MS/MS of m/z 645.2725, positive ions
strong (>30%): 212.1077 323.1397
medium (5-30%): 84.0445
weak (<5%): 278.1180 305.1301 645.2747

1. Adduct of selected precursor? [2M+H]+
2. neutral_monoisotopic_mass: 322.1317
3. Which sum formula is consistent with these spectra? C19H18N2O3
4. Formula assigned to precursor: C38H37N4O6+
5. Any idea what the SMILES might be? O=C1CCC(C(=O)Nc2cccc(-c3ccc4c(c3)CCO4)c2)N1
6. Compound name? (2R)-N-[3-(2,3-dihydro-1-benzofuran-5-yl)phenyl]-5-oxopyrrolidine-2-carboxamide
7. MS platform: Bruker timsTOF Pro 2
8. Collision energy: 20/40/60 eV combined
9. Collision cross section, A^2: 247.9
